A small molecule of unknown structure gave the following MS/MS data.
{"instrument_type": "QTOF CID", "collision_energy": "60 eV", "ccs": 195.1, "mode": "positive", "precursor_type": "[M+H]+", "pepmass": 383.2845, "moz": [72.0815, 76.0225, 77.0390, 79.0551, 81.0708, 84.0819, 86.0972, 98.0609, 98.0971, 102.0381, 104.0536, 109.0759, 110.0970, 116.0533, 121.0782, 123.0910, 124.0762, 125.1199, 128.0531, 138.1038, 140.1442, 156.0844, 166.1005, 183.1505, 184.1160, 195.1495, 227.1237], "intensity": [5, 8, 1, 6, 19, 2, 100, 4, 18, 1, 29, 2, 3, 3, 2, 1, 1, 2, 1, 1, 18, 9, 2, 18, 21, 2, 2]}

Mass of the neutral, [M+H]+ basis: 383.2845 - 1.0073 = 382.2772 Da
Q: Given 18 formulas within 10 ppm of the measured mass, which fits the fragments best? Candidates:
C20H38N4OS +1.5 ppm, 99%
C22H39ClN2O +5.6 ppm, 74%
C13H35FN10S +5.6 ppm, 86%
C20H38N4OS accounts for m/z 183.1505 as C10H19N2O+, something the runner-up C13H35FN10S cannot do.
Fragment-based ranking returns C20H38N4OS; error = +1.5 ppm, RDBE = 4.
Consistent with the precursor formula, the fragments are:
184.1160 C10H18NS+, loss of C10H21N3O
104.0536 C4H10NS+, loss of C16H29N3O
98.0971 C6H12N+, loss of C14H27N3OS
86.0972 C5H12N+, loss of C15H27N3OS
81.0708 C6H9+, loss of C14H30N4OS
Fragment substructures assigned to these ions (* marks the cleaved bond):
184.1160 *CC1(N2CCSCC2)CCCC1
104.0536 *N1CCSCC1
98.0971 *NCC1(*)CCCC1
86.0972 *N1CCCCC1
Conclusion: 1-[2-methyl-2-(piperidin-1-yl)propyl]-3-{[1-(thiomorpholin-4-yl)cyclopentyl]methyl}urea, C20H38N4OS, CC(C)(CNC(=O)NCC1(N2CCSCC2)CCCC1)N1CCCCC1.
